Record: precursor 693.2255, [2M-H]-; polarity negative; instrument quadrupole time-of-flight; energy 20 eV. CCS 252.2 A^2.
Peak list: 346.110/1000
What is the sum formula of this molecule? C18H18FNO5. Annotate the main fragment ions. 346.110 C18H17FNO5-.
